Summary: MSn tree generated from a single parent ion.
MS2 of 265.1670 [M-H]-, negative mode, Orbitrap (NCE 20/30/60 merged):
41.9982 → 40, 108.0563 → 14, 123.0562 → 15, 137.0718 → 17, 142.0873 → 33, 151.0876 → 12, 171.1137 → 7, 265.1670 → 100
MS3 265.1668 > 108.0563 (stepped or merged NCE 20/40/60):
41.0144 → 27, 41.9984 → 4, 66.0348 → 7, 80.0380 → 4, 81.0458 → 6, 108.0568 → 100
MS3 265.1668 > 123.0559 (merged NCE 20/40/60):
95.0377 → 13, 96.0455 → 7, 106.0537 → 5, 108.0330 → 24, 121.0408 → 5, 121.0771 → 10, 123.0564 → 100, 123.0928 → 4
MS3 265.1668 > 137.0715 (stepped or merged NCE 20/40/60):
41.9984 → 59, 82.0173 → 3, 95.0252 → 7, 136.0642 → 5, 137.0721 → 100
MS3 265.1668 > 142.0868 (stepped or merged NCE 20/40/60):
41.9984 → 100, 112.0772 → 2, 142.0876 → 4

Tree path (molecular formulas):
C13H21N4O2- -(C8H15NO2)-> C5H6N3-
C13H21N4O2- -(C6H9N3)-> C7H12NO2-
Formula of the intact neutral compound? C13H22N4O2
Proposed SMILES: C1CC1c1cn(CC(=O)NCC(O)CC(C)C)nn1
